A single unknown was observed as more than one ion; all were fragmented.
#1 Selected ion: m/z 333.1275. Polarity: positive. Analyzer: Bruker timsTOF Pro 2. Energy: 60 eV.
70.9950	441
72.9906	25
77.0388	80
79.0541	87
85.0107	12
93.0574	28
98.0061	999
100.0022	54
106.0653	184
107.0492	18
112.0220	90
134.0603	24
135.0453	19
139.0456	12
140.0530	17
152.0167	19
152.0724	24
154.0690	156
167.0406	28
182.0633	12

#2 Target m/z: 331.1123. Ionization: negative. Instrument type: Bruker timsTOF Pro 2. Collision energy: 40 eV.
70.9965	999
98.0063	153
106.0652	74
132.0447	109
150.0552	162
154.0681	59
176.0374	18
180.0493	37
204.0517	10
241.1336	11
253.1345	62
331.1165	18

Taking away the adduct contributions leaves 332.1202 from 333.1275 as [M+H]+; 332.1196 from 331.1123 as [M-H]-.
{"formula": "C17H20N2O3S", "fragments": "from the [M-H]- precursor, 154.0681 C8H12NS-; 150.0552 C8H8NO2-; 132.0447 C8H6NO-; 106.0652 C7H8N-; 98.0063 C4H4NS-", "smiles": "Cc1ccc(C(=O)O)cc1NC(=O)Cc1csc(C(C)(C)C)n1", "name": "3-[2-(2-tert-butyl-1,3-thiazol-4-yl)acetamido]-4-methylbenzoic acid"}
